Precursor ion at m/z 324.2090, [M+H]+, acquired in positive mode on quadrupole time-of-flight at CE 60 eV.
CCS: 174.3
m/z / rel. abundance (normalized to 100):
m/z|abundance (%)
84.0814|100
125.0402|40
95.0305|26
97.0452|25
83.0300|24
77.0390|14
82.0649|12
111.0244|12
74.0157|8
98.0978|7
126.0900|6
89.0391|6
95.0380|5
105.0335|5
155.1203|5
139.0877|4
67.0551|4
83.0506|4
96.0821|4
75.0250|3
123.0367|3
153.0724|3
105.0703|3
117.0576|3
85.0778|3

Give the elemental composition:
C17H26FN3O2
Deduced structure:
C1CC(CN(C)C)CN1C(=O)NC(C)COc1ccc(F)cc1
